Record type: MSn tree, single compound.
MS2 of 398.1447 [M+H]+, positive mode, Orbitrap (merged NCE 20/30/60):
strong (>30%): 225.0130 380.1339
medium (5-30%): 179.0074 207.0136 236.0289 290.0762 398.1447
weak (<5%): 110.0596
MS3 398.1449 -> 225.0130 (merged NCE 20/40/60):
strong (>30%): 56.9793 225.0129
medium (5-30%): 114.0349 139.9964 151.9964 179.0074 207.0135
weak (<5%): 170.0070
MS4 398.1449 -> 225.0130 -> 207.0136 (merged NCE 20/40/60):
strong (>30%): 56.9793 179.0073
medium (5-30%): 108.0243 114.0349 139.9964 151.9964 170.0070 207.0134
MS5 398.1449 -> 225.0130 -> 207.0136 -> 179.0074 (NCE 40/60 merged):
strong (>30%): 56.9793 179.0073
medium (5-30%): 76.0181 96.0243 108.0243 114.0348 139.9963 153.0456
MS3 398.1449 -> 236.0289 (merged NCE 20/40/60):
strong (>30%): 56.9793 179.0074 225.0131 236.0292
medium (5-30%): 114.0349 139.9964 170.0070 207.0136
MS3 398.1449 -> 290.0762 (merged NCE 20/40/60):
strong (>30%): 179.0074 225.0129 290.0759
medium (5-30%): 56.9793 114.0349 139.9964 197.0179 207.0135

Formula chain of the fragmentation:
C20H21FN5OS+ -(C8H16FN3)-> C12H5N2OS+
C20H21FN5OS+ -(C10H14N2)-> C10H7FN3OS+
C20H21FN5OS+ -(C6H8N2)-> C14H13FN3OS+
formula	C20H20FN5OS
smiles	Cc1cccc(NCC2CCCN2C(=O)c2csc(-c3ncccc3F)n2)n1
